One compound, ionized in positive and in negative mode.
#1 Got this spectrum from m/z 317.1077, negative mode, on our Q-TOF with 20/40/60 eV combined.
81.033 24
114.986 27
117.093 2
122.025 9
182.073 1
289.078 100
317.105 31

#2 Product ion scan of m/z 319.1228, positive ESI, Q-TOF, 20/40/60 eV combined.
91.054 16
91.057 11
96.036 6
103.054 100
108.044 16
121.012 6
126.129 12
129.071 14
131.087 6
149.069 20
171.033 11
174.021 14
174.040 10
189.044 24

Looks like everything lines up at 318.1150 from 317.1077 as [M-H]-, 318.1155 from 319.1228 as [M+H]+ neutral.
{"formula": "C15H18N4O2S", "fragments": "from the [M+H]+ precursor, 189.044 C5H9N4O2S+; 129.071 C10H9+; 108.044 C6H6NO+; 103.054 C8H7+; 91.054 C7H7+", "smiles": "CS(=O)c1nncn1CC(=O)NC1(c2ccccc2)CCC1", "name": "2-(3-methanesulfinyl-4H-1,2,4-triazol-4-yl)-N-(1-phenylcyclobutyl)acetamide"}
